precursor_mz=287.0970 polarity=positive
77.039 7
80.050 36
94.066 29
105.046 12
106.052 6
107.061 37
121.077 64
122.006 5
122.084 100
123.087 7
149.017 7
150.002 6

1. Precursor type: [M+H]+
2. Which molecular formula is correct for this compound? C14H14N4OS
3. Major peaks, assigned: 122.084 C7H10N2+; 121.077 C7H9N2+; 107.061 C6H7N2+
4. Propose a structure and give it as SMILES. Cc1cc(Cn2cnc3c(C)csc3c2=O)c(C)nn1
5. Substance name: 3-[(3,6-dimethylpyridazin-4-yl)methyl]-7-methyl-3H,4H-thieno[3,2-d]pyrimidin-4-one
6. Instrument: Bruker timsTOF Pro 2
7. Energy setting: 60 eV
